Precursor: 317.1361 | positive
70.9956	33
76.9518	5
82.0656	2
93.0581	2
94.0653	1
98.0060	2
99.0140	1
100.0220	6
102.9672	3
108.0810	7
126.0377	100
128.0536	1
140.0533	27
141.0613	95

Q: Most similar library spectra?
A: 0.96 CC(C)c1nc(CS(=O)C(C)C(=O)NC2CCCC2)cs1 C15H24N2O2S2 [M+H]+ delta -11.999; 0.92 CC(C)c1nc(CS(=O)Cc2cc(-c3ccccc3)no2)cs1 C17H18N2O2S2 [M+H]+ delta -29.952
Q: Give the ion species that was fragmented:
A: [M+H]+
Q: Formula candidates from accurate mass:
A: C12H25ClO7 (-0.2 ppm), C14H24N2O2S2 (+2.9 ppm), C12H21N4O4P (-3.9 ppm); 49 CHNOPSFCl formulas within 10 ppm
Q: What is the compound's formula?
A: C14H24N2O2S2
Q: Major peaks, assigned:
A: 141.0613 C7H11NS+, 126.0377 C6H8NS+, 70.9956 C3H3S+
Q: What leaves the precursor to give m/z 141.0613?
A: C7H14NO2S
Q: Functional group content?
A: amide, thiazole
Q: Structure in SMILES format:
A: CC(C)CNC(=O)C(C)S(=O)Cc1csc(C(C)C)n1
Q: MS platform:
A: Bruker timsTOF Pro 2
Q: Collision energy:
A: 60 eV
Q: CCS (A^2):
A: 171.8
